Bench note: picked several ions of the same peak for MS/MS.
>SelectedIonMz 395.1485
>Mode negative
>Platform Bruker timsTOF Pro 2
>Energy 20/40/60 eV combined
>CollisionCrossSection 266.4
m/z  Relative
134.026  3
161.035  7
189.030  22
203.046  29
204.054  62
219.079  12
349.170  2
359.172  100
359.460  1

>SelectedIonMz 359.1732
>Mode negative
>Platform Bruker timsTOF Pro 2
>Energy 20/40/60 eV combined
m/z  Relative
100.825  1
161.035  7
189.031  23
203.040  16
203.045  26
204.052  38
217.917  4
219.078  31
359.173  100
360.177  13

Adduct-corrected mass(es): 360.1791 from 395.1485 as [M+Cl]-, 360.1805 from 359.1732 as [M-H]-.
FORMULA: C18H24N4O4
FRAGMENTS: from the [M-H]- precursor, 219.078 C11H11N2O3-, 204.052 C10H8N2O3-, 203.045 C10H7N2O3-, 189.031 C9H5N2O3-, 161.035 C8H5N2O2-
SMILES: COc1cc2nc(CN3CCNC(=O)C3C(C)C)[nH]c(=O)c2cc1OC
